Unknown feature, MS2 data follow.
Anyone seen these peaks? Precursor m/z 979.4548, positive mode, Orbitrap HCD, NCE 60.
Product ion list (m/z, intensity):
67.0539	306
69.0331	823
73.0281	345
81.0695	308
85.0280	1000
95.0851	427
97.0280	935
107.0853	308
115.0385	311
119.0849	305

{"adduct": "[M+H]+", "neutral_mass": "978.4494", "precursor_ion": "C46H75O20S+", "fragments": "97.0280 C5H5O2+; 95.0851 C7H11+; 85.0280 C4H5O2+; 73.0281 C3H5O2+; 69.0331 C4H5O+", "formula": "C46H74O20S", "rdbe": "10", "class": "Lipids and lipid-like molecules > Prenol lipids", "np_class": "Terpenoids > Triterpenoids > Dammarane and Protostane triterpenoids", "groups": "alcohol; sulfate ester; glycoside; steroid-type tetracycle", "smiles": "CC(C)=CC1COC23CC4(CO2)C(CCC2C5(C)CCC(OC6OCC(O)C(OC7OC(COS(=O)(=O)O)C(O)C(O)C7O)C6OC6OC(CO)C(O)C6O)C(C)(C)C5CCC24C)C3C1(C)O", "name": "Bacopaside I", "main_family": "Plantaginaceae"}
